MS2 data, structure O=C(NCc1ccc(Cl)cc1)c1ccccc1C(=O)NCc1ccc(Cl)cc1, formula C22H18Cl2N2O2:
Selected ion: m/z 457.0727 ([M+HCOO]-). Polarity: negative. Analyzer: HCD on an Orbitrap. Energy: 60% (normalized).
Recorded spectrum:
41.9979 12
106.0049 6
110.9997 11
120.0444 19
133.0283 5
135.9947 21
145.0157 100
146.0234 12
164.9972 5
166.0051 35
224.0697 9
242.0360 9
244.0515 43
268.0389 11
270.0306 19
288.0413 19
